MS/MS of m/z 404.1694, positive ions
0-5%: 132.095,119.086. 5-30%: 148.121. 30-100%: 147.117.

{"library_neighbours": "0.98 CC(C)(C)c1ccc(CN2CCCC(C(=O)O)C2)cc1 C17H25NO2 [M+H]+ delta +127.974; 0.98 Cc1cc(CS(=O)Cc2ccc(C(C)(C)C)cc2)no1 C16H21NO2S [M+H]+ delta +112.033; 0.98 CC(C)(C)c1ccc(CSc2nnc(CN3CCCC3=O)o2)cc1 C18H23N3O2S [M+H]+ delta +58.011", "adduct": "[M+H]+", "formula": "C22H26FNO3S", "fragments": "147.117 C11H15+", "groups": "amide, sulfone, benzene ring, aryl fluoride", "name": "N-[(4-tert-butylphenyl)methyl]-N-(1,1-dioxo-1lambda6-thiolan-3-yl)-2-fluorobenzamide", "smiles": "CC(C)(C)c1ccc(CN(C(=O)c2ccccc2F)C2CCS(=O)(=O)C2)cc1", "instrument": "Bruker timsTOF Pro 2", "collision_energy": "20 eV", "ccs": "210.7"}
